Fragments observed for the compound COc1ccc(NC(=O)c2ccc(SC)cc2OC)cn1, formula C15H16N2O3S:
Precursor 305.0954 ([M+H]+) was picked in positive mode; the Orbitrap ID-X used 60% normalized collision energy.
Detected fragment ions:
44.9794:3 CHS+
79.0541:3 C6H7+
109.0396:9 C5H5N2O+
124.0631:12 C6H8N2O+
136.0267:3 C6H4N2O2+
138.0134:13 C7H6OS+
141.0369:3 C7H9OS+
151.0212:4 C8H7OS+
151.0502:14 C7H7N2O2+
166.0084:7 C8H6O2S+
167.0162:9 C8H7O2S+
181.0318:100 C9H9O2S+
